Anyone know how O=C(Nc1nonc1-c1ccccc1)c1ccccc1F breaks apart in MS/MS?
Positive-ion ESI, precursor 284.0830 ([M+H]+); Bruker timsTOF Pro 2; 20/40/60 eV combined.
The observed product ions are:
74.0160 3
75.0237 6
77.0395 9
95.0299 32 C6H4F+
105.0344 4
120.0453 11
123.0253 100 C7H4FO+
133.0532 2
165.0469 9
254.0859 12
284.0837 8 C15H11FN3O2+
Ion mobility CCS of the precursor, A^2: 157.1
